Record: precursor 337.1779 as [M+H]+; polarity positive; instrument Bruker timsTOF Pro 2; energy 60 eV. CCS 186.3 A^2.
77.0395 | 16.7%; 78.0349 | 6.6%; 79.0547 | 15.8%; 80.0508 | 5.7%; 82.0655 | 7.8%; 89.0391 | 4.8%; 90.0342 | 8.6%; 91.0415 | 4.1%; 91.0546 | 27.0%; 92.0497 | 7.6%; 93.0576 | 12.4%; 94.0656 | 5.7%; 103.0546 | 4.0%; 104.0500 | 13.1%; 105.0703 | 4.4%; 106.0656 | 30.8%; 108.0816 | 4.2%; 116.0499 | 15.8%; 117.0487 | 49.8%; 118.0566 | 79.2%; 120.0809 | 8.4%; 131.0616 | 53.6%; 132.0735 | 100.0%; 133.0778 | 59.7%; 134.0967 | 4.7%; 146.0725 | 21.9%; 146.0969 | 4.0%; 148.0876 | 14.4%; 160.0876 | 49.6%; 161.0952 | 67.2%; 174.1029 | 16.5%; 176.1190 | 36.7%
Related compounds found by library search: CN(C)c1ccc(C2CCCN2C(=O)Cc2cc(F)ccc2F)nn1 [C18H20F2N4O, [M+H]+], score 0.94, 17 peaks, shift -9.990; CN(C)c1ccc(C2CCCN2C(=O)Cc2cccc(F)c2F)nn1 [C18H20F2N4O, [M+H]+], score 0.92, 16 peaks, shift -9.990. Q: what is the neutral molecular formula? C18H20N6O. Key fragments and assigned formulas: 176.1190 C10H14N3+, 174.1029 C10H12N3+, 160.0876 C9H10N3+, 146.0725 C8H8N3+, 133.0778 C8H9N2+, 131.0616 C8H7N2+, 116.0499 C8H6N+, 77.0395 C6H5+. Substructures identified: amide, nitrile, pyridine, pyrrolidine. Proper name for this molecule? 6-{2-[6-(dimethylamino)pyridazin-3-yl]pyrrolidine-1-carbonyl}-4-methylpyridine-3-carbonitrile. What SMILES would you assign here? C1CC(c2ccc(N(C)C)nn2)N(C(=O)c2cc(C)c(C#N)cn2)C1.
